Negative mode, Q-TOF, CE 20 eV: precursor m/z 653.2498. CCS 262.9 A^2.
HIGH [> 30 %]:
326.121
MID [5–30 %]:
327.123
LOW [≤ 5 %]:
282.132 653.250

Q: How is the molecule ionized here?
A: [2M-H]-
Q: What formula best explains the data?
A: C16H19F2NO4
Q: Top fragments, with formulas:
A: 326.121 C16H18F2NO4-
